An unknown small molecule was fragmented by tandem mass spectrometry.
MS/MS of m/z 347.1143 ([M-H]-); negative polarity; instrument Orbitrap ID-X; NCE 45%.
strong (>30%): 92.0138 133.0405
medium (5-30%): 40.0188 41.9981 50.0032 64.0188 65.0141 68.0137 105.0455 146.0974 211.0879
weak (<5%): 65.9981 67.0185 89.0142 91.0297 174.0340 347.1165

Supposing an [M-H]- ion, M works out to 347.1143 + 1.0073 = 348.1216 Da.
Filtering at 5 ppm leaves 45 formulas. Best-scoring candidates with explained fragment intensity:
C11H20N6O5S 0.0 ppm, 100%
C13H17N8O2P +1.1 ppm, 100%
C19H16N4O3 -1.9 ppm, 100%
C10H18FN8O3P -2.2 ppm, 100%
C12H13FN10O2 +2.5 ppm, 100%
Candidate C19H16N4O3 preferred (-1.9 ppm, RDBE 14); candidates such as C11H20N6O5S achieve the same coverage only with more heteroatom kinds.
Working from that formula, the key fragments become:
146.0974 C10H12N-, loss of C9H3N3O3
133.0405 C7H5N2O-, loss of C12H10N2O2
65.0141 C3HN2-, loss of C16H14N2O3
64.0188 C4H2N-, loss of C15H13N3O3
41.9981 CNO-, loss of C18H15N3O2; cyanate
Substructure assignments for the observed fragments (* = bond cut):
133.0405 *c1cc(-c2ccco2)[nH]n1
65.0141 *c1cc(*)[nH]n1
Structure: Cc1nc(-c2cccc(NC(=O)c3cc(-c4ccco4)[nH]n3)c2)oc1C (C19H16N4O3).
